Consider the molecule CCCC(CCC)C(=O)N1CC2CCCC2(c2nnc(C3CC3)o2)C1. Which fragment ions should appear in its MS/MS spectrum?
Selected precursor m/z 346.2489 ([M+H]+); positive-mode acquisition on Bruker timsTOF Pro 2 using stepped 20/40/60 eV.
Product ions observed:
110.0976 3 C7H12N+
152.1194 4 C8H14N3+
177.1034 7 C10H13N2O+
191.1191 6 C11H15N2O+
220.1457 100 C12H18N3O+
346.2491 44 C20H32N3O2+
Collision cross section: 186.3
